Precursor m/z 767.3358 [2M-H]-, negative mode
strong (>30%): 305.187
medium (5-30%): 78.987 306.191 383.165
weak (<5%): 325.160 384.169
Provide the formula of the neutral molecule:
C18H28N2O5S
Which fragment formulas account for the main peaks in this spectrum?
305.187 C17H25N2O3-; 78.987 CH3O2S-
Q: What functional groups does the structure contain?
carboxylic acid; tertiary amine; sulfonamide; benzene ring; morpholine
Best-matching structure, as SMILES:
Cc1ccccc1CCCN1CCOC(CN(CC(=O)O)S(C)(=O)=O)C1
Instrument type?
Bruker timsTOF Pro 2
Energy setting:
60 eV
CCS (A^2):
271.1
